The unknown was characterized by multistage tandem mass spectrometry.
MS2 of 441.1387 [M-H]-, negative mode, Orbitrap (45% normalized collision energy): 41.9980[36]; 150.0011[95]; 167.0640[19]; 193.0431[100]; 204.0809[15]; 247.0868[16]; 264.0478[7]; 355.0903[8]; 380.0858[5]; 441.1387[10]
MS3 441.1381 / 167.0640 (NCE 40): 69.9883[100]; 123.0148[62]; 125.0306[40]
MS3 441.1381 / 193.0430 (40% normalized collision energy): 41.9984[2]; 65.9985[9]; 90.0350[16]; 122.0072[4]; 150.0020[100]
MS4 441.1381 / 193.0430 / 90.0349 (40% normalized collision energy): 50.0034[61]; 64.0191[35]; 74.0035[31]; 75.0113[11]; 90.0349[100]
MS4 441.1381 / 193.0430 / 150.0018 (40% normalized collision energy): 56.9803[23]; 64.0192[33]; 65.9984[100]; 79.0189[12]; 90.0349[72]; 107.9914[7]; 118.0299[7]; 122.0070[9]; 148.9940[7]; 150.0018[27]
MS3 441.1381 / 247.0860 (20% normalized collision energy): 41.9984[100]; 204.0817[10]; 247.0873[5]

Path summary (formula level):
C25H21N4O2S-, minus C17H10N2O2 gives C8H11N2S-
C25H21N4O2S-, minus C16H12N2O gives C9H9N2OS-, minus C2H5N gives C7H4NOS-
C25H21N4O2S-, minus C9H10N2OS gives C16H11N2O-
- What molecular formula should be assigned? C25H22N4O2S
- Inferred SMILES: CN1CCc2c(sc(NC(=O)c3cc(-c4ccccc4)nc4ccccc34)c2C(N)=O)C1
